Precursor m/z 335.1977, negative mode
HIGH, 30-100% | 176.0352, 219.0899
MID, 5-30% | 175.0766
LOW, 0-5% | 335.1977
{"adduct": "[M-H]-", "formula": "C18H28N2O4", "groups": "amide, ketone, alcohol, secondary amine, benzene ring", "smiles": "CCCC(=O)Nc1ccc(OCC(O)CNC(C)C)c(C(C)=O)c1", "name": "acebutolol", "instrument": "Orbitrap ID-X", "collision_energy": "NCE 30%"}
